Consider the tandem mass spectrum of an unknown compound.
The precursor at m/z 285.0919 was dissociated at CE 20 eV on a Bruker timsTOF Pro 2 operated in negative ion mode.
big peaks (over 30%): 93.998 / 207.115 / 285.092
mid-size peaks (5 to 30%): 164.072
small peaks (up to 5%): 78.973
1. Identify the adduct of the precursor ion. [M-H]-
2. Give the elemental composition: C12H18N2O4S
3. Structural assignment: COCc1ccc(C(=O)NCCNS(C)(=O)=O)cc1
